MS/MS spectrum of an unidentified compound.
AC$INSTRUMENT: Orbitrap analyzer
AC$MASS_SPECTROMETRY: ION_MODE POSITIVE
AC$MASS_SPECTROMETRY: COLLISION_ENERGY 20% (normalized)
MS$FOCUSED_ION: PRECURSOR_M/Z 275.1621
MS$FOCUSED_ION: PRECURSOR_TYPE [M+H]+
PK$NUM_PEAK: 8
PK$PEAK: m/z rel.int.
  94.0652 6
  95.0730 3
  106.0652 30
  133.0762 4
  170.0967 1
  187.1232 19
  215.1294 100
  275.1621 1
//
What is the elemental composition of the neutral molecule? C13H18N6O
Groups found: urea, pyridine
What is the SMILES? c1ncccc1CCn1cc(C(C)(C)NC(N)=O)nn1
